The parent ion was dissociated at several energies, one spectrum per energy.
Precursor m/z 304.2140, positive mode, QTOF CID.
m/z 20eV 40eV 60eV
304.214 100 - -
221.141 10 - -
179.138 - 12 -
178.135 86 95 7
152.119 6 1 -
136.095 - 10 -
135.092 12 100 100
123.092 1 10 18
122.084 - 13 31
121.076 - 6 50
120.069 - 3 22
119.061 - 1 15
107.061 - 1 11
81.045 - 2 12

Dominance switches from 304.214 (C16H26N5O+) to 135.092 (C8H11N2+) across the collision energy range.
Which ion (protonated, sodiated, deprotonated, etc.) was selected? [M+H]+. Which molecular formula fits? C16H25N5O. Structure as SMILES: CC(NCC1CCCn2ccnc21)c1nc(C(C)(C)C)no1.
